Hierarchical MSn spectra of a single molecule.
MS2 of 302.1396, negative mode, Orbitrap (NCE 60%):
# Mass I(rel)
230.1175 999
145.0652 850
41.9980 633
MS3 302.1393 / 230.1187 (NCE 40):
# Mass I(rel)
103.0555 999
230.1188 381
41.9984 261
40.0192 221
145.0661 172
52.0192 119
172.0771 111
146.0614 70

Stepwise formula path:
C17H20NO4-, minus C3H4O2 gives C14H16NO2-
ADDUCT	[M-H]-
FORMULA	C17H21NO4
SMILES	O1CCC(NC(=O)c2ccc(C3CCC3)cc2)(C(=O)O)CC1
